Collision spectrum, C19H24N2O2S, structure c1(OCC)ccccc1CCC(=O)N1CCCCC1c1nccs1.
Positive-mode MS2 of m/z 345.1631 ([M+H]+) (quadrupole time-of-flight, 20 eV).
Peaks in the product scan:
# Large, above 30% of base peak
169.080 [C8H13N2S+] 84.081 [C5H10N+]
# Medium, 5-30%
345.164 [C19H25N2O2S+] 149.060 [C9H9O2+] 177.091 [C11H13O2+] 86.006 [C3H4NS+]
CCS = 174.5
